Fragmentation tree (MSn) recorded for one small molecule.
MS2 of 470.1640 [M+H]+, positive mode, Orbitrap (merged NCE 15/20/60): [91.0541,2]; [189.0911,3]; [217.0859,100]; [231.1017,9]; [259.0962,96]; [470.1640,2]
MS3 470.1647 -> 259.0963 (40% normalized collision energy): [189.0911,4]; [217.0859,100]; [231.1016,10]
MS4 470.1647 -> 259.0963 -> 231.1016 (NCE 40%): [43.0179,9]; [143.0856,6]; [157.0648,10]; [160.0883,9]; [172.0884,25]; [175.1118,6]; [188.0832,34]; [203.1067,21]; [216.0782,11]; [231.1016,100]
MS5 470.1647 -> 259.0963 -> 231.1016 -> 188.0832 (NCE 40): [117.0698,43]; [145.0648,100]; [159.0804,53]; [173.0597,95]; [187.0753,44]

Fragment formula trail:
C25H28NO6S+ -(C10H13NO2S)-> C15H15O4+ -(CO)-> C14H15O3+ -(C2H3O)-> C12H12O2+
formula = C25H27NO6S
smiles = COc1ccc2c(C)c(CCC(=O)NC(CSCc3ccccc3)C(=O)O)c(=O)oc2c1C
name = EiM07-20368
